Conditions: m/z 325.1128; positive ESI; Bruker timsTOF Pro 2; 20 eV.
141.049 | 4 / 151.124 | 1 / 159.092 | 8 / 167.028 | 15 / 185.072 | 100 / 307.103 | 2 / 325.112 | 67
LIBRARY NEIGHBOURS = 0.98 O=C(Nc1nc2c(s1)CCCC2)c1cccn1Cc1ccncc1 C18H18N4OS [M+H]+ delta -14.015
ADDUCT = [M+H]+
FORMULA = C17H16N4OS
SMILES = O=C(Nc1ncc(C2CC2)s1)c1cccn1Cc1ccncc1
